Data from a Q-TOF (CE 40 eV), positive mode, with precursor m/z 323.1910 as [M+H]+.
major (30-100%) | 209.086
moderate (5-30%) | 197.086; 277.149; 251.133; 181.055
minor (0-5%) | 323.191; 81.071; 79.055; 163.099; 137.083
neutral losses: C2H6O (ethanol) to 277.149
formula: C16H26N4OS
smiles: CCOC1CC(CCNc2cc(N3CCSCC3)ncn2)C1
